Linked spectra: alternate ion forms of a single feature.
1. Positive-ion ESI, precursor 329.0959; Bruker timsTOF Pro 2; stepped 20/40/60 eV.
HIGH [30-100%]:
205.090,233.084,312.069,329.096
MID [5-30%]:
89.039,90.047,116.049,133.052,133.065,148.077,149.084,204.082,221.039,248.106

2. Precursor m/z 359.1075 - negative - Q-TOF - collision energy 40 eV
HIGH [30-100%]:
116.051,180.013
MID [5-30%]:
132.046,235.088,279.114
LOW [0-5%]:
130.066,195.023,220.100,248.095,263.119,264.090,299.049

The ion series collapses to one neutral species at 360.1148 from 329.0959 as [M+H-CH3OH]+, 360.1148 from 359.1075 as [M-H]-.
FORMULA	C18H20N2O4S
FRAGMENTS	from the [M-H]- precursor, 180.013 C8H6NO2S-, 132.046 C8H6NO-, 130.066 C9H8N-, 116.051 C8H6N-
SMILES	O=S(=O)(NC(COC)c1cccc(OC)c1)c1cccc(C)c1C#N
NAME	2-cyano-N-[2-methoxy-1-(3-methoxyphenyl)ethyl]-3-methylbenzene-1-sulfonamide
